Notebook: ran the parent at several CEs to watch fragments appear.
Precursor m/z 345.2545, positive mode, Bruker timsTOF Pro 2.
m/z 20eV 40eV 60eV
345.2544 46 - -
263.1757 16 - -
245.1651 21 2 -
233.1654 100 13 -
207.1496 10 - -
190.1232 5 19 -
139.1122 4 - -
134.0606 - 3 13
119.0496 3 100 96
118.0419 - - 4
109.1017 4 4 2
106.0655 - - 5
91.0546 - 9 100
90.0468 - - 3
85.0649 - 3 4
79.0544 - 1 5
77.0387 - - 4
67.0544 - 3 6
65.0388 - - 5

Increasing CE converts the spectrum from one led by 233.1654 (C14H21N2O+) to one led by 91.0546 (C7H7+).
Question: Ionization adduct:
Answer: [M+H]+
Question: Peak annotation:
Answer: 263.1757 C15H23N2O2+; 245.1651 C15H21N2O+; 233.1654 C14H21N2O+; 207.1496 C12H19N2O+; 190.1232 C12H16NO+; 134.0606 C8H8NO+; 119.0496 C8H7O+; 91.0546 C7H7+
Question: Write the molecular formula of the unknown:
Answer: C21H32N2O2
Question: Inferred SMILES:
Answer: CCC(C)NC(=O)c1cccc(CNC2CCOC3(CCCC3)C2)c1
